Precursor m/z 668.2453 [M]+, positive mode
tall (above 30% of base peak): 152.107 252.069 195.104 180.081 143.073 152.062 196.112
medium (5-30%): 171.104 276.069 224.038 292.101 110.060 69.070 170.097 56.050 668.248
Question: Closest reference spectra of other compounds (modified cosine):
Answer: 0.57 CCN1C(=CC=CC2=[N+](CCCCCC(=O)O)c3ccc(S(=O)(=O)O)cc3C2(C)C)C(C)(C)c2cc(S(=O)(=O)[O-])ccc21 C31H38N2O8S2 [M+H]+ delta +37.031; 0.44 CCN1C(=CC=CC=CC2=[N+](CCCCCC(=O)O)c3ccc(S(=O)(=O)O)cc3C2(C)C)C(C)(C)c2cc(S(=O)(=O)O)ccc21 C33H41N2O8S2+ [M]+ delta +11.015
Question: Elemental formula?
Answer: C34H42N3O7S2+
Question: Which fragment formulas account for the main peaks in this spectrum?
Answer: 292.101 C15H18NO3S+; 276.069 C14H14NO3S+; 252.069 C12H14NO3S+; 224.038 C10H10NO3S+; 152.107 C9H14NO+; 110.060 C6H8NO+; 69.070 C5H9+; 56.050 C3H6N+
Question: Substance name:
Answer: Cy3-YNE
Question: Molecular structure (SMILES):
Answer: C#CCNC(=O)CCCCC[N+]1=C(C=CC=C2N(CC)c3ccc(S(=O)(=O)O)cc3C2(C)C)C(C)(C)c2cc(S(=O)(=O)O)ccc21
Question: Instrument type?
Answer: Orbitrap ID-X, MSn scans merged into one pseudo-MS2
Question: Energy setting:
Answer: stepped or merged NCE 20/40/45/60
